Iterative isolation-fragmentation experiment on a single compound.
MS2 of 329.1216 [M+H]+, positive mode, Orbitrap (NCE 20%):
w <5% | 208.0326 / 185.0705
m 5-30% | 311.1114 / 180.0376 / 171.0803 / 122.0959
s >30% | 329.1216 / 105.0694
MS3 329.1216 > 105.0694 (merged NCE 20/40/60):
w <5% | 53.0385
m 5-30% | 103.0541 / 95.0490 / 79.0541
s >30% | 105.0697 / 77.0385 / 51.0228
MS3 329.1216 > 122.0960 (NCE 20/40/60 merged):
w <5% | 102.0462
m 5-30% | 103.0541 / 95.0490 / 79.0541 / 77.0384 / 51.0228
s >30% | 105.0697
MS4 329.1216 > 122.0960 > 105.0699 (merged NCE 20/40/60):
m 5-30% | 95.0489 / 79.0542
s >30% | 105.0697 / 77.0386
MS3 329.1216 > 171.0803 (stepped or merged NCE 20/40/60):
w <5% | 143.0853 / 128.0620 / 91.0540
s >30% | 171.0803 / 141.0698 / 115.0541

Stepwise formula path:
C14H16F3N4O2+ -(C6H7F3N4O2)-> C8H9+
C14H16F3N4O2+ -(C6H4F3N3O2)-> C8H12N+ -(H3N)-> C8H9+
formula: C14H15F3N4O2
smiles: Cn1c(C(F)(F)F)nn(CC(=O)NCCc2ccccc2)c1=O
